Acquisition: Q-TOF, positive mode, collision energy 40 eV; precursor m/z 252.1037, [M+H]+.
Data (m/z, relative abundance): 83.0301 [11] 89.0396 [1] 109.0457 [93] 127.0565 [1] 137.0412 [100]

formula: C13H14FNO3
smiles: Cc1ccc(C(=O)N2CCC(C(=O)O)C2)cc1F
